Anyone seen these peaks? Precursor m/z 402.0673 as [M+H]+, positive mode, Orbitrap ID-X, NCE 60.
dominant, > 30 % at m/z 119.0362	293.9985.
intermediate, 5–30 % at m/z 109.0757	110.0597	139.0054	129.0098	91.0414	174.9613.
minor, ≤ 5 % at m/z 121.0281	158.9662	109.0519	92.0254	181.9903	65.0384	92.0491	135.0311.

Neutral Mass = 401.0601
Precursor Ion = C19H17ClN3O3S+
Fragments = 293.9985 C13H9ClNO3S+; 109.0757 C6H9N2+; 91.0414 C6H5N+
Formula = C19H16ClN3O3S
Rdbe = 13
Groups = amide, aniline nitrogen, sulfonamide, benzene ring, pyridine, aryl chloride
Smiles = O=C(NCc1ccccn1)c1ccc(NS(=O)(=O)c2cccc(Cl)c2)cc1
